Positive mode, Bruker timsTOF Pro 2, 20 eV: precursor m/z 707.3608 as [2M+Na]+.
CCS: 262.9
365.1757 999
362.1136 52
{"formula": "C19H23FN4O"}
